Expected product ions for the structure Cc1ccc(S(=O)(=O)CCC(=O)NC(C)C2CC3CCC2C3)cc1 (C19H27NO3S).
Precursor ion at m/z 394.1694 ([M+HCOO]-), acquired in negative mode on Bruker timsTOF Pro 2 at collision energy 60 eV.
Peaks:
155.016; 999 C7H7O2S- / 107.051; 139 C7H7O- / 91.054; 314 C7H7-
CCS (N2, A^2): 194.6
